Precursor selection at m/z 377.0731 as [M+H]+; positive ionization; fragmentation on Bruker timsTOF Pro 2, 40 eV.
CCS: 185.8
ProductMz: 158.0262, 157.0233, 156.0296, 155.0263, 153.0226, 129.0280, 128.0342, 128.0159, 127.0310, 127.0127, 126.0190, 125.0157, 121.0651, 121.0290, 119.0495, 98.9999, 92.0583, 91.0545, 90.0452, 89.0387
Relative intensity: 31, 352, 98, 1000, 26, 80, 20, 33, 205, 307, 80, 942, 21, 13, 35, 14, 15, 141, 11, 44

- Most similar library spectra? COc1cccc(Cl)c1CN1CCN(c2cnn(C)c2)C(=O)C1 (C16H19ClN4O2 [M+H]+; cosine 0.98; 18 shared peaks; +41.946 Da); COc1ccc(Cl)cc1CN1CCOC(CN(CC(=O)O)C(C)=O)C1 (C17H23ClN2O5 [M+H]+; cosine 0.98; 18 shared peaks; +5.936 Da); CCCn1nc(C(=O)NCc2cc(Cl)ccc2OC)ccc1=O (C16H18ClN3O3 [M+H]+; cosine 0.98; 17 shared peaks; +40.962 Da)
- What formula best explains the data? C18H17ClN2O3S
- Assign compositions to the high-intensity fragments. 155.0263 C8H8ClO+; 127.0310 C7H8Cl+; 125.0157 C7H6Cl+; 119.0495 C8H7O+; 91.0545 C7H7+; 89.0387 C7H5+
- Indicative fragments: 125.0157 = chlorobenzyl; 91.0545 = benzyl/tropylium
- how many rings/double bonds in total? 11
- Substructures: methoxy; thioether; benzene ring; aryl chloride
- Any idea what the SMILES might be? CCOc1ccccc1-c1nnc(SCc2c(Cl)cccc2OC)o1
